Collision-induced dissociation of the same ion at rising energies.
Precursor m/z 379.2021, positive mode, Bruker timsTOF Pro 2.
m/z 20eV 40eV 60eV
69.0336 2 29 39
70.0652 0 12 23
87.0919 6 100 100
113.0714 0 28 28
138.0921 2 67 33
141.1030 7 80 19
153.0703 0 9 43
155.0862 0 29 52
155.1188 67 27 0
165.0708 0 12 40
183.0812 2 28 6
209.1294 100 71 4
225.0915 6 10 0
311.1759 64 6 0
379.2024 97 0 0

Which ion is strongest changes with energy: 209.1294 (C11H17N2O2+) at the low end, 87.0919 (C4H11N2+) at the high end.
adduct: [M+H]+
fragments: 311.1759 C19H23N2O2+; 209.1294 C11H17N2O2+; 183.0812 C13H11O+; 165.0708 C13H9+; 155.1188 C8H15N2O+; 155.0862 C12H11+; 153.0703 C12H9+; 141.1030 C7H13N2O+
formula: C23H26N2O3
smiles: O=C(CCOc1ccccc1-c1ccccc1)N1CCN(C(=O)C2CC2)CC1
name: 3-{[1,1'-biphenyl]-2-yloxy}-1-(4-cyclopropanecarbonylpiperazin-1-yl)propan-1-one
